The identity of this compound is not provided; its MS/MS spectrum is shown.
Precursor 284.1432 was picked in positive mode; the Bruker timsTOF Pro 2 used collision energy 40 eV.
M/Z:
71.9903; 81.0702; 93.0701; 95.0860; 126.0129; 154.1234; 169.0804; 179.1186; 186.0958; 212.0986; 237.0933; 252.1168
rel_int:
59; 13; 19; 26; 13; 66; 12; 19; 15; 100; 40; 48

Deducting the [M+H]+ adduct from the precursor gives 284.1432 - 1.0073 = 283.1359 Da.
Accurate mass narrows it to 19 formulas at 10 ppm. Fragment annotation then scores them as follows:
C13H21N3O2S +1.7 ppm, 100%
C8H16F3N7O -3.2 ppm, 83%
C11H26NO3PS -4.2 ppm, 96%
C8H22ClN7S +4.7 ppm, 79%
Chosen: C13H21N3O2S. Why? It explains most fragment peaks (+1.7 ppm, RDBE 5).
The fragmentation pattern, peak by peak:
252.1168 C12H18N3OS+, loss of methanol (CH4O)
154.1234 C9H16NO+, loss of C4H6N2OS
126.0129 C4H4N3S+, loss of C9H18O2
95.0860 C7H11+, loss of C6H11N3O2S
93.0701 C7H9+, loss of C6H13N3O2S
81.0702 C6H9+, loss of C7H13N3O2S
Putative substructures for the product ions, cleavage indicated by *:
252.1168 *Cc1nsc(N2CCC3(CCOCC3)C2C)n1
154.1234 *N1CCC2(CCOCC2)C1C
With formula C13H21N3O2S, the structure that explains the spectrum is COCc1nsc(N2CCC3(CCOCC3)C2C)n1.
